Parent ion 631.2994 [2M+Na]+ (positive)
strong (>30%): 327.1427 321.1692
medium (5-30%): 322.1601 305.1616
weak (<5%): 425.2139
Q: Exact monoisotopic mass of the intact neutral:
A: 304.1535
Q: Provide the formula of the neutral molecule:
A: C15H20N4O3
Q: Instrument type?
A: Bruker timsTOF Pro 2
Q: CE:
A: 20 eV
Q: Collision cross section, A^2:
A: 237.7
